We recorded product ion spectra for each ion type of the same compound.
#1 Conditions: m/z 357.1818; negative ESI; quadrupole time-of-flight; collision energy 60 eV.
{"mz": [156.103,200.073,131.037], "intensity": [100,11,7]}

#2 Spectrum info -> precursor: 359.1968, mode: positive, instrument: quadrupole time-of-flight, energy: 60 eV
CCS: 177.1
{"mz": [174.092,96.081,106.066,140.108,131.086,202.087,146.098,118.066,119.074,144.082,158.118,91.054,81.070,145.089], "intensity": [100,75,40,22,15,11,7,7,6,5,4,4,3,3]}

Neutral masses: 358.1891 from 357.1818 as [M-H]-, 358.1895 from 359.1968 as [M+H]+.
Formula	C20H26N2O4
Fragments	from the [M-H]- precursor, 200.073 C12H10NO2-; 156.103 C8H14NO2-
Smiles	O=C(O)CCC1CCCN(C(=O)Cc2ccc(N3CCCC3=O)cc2)C1
Name	3-(1-{2-[4-(2-oxopyrrolidin-1-yl)phenyl]acetyl}piperidin-3-yl)propanoic acid
